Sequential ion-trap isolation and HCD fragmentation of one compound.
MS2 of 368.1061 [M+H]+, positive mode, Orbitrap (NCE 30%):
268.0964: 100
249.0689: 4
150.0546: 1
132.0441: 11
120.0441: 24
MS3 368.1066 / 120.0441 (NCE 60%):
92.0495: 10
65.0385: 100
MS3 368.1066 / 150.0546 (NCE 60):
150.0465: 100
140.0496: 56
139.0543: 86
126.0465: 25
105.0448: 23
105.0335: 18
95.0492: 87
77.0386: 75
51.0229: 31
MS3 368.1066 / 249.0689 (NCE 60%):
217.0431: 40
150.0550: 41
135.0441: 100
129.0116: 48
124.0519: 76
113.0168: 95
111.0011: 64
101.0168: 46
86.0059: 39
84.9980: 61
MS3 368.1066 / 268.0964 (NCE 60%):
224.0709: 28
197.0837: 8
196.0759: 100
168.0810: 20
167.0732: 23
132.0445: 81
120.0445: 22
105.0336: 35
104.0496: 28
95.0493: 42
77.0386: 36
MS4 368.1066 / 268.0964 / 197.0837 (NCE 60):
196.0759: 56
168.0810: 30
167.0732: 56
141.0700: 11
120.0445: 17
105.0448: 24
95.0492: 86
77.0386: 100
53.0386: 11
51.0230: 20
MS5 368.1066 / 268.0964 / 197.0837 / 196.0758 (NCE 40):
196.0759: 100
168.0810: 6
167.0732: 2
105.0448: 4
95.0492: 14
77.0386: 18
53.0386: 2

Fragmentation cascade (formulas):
C19H18N3O3S+, minus C12H12N2O2S gives C7H6NO+
C19H18N3O3S+, minus C11H10N2OS gives C8H8NO2+
C19H18N3O3S+, minus C3H4N2S gives C16H14NO3+, minus C3H3O2 gives C13H11NO+, minus H gives C13H10NO+
FORMULA: C19H17N3O3S
NAME: 2-[(2,3-dimethoxybenzylidene)amino]-N-(1,3-thiazol-2-yl)benzamide
SMILES: COc1cccc(C=Nc2ccccc2C(=O)Nc2nccs2)c1OC
